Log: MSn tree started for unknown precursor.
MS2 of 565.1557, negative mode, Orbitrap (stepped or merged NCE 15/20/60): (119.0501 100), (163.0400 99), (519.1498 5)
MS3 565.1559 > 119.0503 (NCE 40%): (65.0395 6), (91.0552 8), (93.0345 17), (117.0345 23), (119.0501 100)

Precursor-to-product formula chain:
C26H29O14- -(C18H22O13)-> C8H7O-
ADDUCT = [M+HCOO]-
FORMULA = C25H28O12
SMILES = COc1cc(C(=O)OCC2OC(Oc3ccccc3C=CC(=O)O)C(O)C(O)C2O)cc(OC)c1OC
